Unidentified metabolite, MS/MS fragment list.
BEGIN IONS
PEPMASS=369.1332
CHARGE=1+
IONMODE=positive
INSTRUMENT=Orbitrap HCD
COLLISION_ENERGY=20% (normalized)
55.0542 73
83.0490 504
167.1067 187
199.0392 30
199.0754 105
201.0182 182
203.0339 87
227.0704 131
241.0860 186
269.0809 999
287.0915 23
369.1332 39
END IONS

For [M+H-H2O]+ the neutral molecule weighs 369.1332 + 17.0033 = 386.1365.
65 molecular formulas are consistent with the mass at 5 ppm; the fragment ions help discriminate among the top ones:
C21H22O7 -0.2 ppm, 100%
C19H24F2O4S +0.4 ppm, 100%
C11H20F2N6O7 +0.9 ppm, 89%
C15H23N4O6P +2.5 ppm, 100%
C13H25F2N4O3PS +3.1 ppm, 96%
Tie-break: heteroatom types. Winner C21H22O7 (-0.2 ppm, RDBE 11); runner-up C19H24F2O4S needs more element kinds.
Diagnostic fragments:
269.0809 C16H13O4+, loss of C5H8O2
241.0860 C15H13O3+, loss of C6H8O3
227.0704 C14H11O3+, loss of C7H10O3
203.0339 C11H7O4+, loss of C10H14O2
201.0182 C11H5O4+, loss of C10H16O2
167.1067 C10H15O2+, loss of C11H6O4
83.0490 C5H7O+, loss of C16H14O5
55.0542 C4H7+, loss of C17H14O6
Bond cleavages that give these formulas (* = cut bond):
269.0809 *C(COc1c2occc2cc2ccc(=O)oc12)C(*)(C)C
203.0339 *Oc1c2occc2cc2ccc(=O)oc12
201.0182 *Oc1c2occc2cc2ccc(=O)oc12
167.1067 *CC(*)C(C)(C)OC(=O)C(C)=CC
Record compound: [3-hydroxy-2-methyl-4-(7-oxofuro[3,2-g]chromen-9-yl)oxybutan-2-yl] (Z)-2-methylbut-2-enoate [C21H22O7] CC=C(C)C(=O)OC(C)(C)C(O)COc1c2occc2cc2ccc(=O)oc12
